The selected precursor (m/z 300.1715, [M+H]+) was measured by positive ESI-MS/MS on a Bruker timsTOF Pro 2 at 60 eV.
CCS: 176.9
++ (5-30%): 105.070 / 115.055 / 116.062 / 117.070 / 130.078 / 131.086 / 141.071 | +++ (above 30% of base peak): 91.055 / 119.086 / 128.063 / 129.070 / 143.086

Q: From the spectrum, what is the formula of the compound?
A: C17H21N3O2
Q: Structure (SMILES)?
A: C1CC(c2cc(C)cc(C)c2)CCN1C(=O)c1noc(C)n1
